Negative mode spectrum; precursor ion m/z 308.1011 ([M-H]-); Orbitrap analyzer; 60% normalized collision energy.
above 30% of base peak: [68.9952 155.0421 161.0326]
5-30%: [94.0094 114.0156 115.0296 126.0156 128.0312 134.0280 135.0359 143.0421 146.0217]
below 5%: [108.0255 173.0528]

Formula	C15H14F3N3O
Smiles	O=C(CNc1ccc(C(F)(F)F)cn1)NCc1ccccc1
